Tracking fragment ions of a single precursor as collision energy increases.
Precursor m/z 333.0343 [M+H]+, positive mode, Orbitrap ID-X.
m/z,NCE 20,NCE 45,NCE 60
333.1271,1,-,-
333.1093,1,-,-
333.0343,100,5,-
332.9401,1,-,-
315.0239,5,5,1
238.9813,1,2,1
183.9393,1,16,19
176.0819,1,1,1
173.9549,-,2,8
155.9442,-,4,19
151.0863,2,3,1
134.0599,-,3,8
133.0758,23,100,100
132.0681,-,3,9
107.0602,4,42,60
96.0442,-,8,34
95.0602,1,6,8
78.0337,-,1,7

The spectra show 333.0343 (C14H14BrN4O+) as the strongest signal at low energy, with 133.0758 (C8H9N2+) taking its place at high energy.
1. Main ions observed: 183.9393 C6H3BrNO+; 155.9442 C5H3BrN+; 133.0758 C8H9N2+; 107.0602 C6H7N2+
2. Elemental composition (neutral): C14H13BrN4O
3. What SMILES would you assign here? O=C(NC1CN(c2ccccn2)C1)c1cncc(Br)c1
